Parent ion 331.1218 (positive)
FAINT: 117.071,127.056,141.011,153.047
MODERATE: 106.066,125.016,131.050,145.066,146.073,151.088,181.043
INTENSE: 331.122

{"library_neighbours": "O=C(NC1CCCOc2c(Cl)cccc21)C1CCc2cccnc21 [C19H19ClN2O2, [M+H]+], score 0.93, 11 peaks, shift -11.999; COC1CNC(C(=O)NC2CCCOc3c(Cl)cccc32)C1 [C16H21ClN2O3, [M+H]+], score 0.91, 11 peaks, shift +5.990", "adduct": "[M+H]+", "neutral_mass": "330.1135", "formula": "C18H19ClN2O2", "diagnostic_ions": "125.016 = chlorobenzyl", "smiles": "O=C(CCc1ccncc1)NC1CCCOc2cc(Cl)ccc21", "instrument": "Bruker timsTOF Pro 2", "collision_energy": "stepped 20/40/60 eV"}
